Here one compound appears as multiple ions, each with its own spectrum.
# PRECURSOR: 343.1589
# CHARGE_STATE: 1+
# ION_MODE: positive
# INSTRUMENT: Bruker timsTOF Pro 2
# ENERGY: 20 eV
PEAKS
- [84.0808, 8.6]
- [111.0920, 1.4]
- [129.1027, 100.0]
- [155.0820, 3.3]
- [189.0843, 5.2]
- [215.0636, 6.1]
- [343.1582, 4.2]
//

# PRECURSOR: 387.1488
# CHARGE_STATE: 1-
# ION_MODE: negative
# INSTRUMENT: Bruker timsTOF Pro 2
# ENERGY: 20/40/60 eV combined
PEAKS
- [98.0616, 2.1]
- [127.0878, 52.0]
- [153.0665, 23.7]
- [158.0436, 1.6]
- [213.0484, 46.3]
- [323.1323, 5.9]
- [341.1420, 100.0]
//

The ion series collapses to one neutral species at 342.1516 from 343.1589 as [M+H]+; 342.1506 from 387.1488 as [M+HCOO]-.
1. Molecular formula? C15H20F2N4O3
2. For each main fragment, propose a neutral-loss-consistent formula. from the [M+HCOO]- precursor, 341.1420 C15H19F2N4O3-; 323.1323 C15H17F2N4O2-; 213.0484 C9H7F2N2O2-; 153.0665 C7H9N2O2-; 127.0878 C6H11N2O-
3. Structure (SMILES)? CC1CCNC(=O)C1NC(=O)NCc1ccnc(OCC(F)F)c1
4. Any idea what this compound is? 1-{[2-(2,2-difluoroethoxy)pyridin-4-yl]methyl}-3-(4-methyl-2-oxopiperidin-3-yl)urea
